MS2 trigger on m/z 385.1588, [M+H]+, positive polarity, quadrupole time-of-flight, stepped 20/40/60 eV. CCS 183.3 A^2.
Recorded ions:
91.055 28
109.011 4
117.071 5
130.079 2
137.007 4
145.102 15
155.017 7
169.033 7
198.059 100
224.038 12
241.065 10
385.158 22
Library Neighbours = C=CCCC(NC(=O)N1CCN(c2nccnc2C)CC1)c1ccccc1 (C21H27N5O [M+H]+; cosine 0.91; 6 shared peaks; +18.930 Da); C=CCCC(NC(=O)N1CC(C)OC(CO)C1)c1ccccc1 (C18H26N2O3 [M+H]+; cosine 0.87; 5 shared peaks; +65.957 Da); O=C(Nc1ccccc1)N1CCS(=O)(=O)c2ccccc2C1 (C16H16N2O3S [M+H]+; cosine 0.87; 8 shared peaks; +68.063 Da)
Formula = C21H24N2O3S
Fragments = 198.059 C9H12NO2S+, 145.102 C11H13+, 91.055 C7H7+
Diagnostic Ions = 91.055 = benzyl/tropylium
Rdbe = 11
Smiles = O=C(NC(Cc1ccccc1)C1CC1)N1CCS(=O)(=O)c2ccccc2C1
